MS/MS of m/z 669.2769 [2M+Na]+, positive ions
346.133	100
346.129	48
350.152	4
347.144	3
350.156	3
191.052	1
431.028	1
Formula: C19H18FN3O. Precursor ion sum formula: C38H36F2N6NaO2+. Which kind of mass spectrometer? Bruker timsTOF Pro 2. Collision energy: 40 eV. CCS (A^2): 243.0.
